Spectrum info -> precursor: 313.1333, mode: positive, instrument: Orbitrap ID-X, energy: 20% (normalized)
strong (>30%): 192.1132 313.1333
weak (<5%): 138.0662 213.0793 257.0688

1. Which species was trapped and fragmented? [M+H]+
2. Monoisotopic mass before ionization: 312.1256
3. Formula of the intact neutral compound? C13H20N4O3S
4. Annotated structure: COc1nccnc1N1CCCC(NS(=O)(=O)C2CC2)C1
